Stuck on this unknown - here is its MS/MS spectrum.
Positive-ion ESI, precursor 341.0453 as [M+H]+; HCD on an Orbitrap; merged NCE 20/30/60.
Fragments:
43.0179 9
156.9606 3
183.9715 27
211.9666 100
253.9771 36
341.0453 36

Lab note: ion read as [M+H]+, so M = 341.0453 - 1.0073 = 340.0380 Da.
5 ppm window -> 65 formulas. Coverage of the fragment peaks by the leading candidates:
C14H14ClN2O4P +0.2 ppm, 100%
C15H14Cl2N2O3 -0.4 ppm, 100%
C7H13F4N4O3PS -0.6 ppm, 100%
C9H11F2N4O6P -1.2 ppm, 100%
C10H11ClF2N4O5 -1.7 ppm, 98%
Result: C15H14Cl2N2O3 (-0.4 ppm, RDBE 9). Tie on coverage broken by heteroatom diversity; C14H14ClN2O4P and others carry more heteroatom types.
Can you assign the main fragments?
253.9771 C11H6Cl2NO2+, loss of morpholine (C4H9NO)
211.9666 C9H4Cl2NO+, loss of C6H11NO2
183.9715 C8H4Cl2N+, loss of C7H11NO3
43.0179 C2H3O+, loss of C13H12Cl2N2O2
The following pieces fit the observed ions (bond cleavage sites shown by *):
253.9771 *C(=O)c1c(-c2c(Cl)cccc2Cl)noc1C
211.9666 *c1onc(-c2c(Cl)cccc2Cl)c1*
These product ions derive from c1(C(=O)N2CCOCC2)c(-c2c(Cl)cccc2Cl)noc1C, molecular formula C15H14Cl2N2O3.
